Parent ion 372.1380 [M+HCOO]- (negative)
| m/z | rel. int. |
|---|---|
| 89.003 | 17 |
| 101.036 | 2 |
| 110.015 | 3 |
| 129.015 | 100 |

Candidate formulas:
C15H19F2N3O3 (+1.1 ppm), C13H24F2NO4P (-4.0 ppm), C9H20F2N7O2P (+4.2 ppm), C13H19ClFN7 (+7.2 ppm); 41 CHNOPSFCl formulas within 10 ppm
Candidate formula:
C15H19F2N3O3
Proposed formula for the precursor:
C16H20F2N3O5-
Give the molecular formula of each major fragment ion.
129.015 C6H3F2O-, 89.003 C6HO-
Name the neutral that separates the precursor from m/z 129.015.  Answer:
C10H17N3O4
Functional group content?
lactam; urea; benzene ring; aryl fluoride
Resolved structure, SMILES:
O=C(NCCOc1ccc(F)c(F)c1)NC1CCCCNC1=O
Instrument:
Bruker timsTOF Pro 2
Which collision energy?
60 eV
Collision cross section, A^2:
187.6
